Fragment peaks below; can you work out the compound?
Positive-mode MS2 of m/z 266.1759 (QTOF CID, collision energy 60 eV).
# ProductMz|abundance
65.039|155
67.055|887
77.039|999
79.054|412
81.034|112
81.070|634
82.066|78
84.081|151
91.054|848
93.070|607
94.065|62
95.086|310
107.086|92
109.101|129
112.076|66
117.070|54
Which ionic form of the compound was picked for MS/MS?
[M+H]+
Top-ranked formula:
C15H23NO3
State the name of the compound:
1-[2-(4-methylcyclohexylidene)acetyl]piperidine-4-carboxylic acid
Deduced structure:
CC1CCC(=CC(=O)N2CCC(C(=O)O)CC2)CC1
